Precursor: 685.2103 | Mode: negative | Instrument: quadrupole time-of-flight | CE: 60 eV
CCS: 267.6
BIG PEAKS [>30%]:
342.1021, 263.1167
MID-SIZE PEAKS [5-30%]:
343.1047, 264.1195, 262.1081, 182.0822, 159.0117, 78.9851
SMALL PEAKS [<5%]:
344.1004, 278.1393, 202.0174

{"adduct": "[2M-H]-", "formula": "C15H21NO6S", "smiles": "CC1(NC(=O)c2ccc(CS(C)(=O)=O)o2)CCCCC1C(=O)O"}
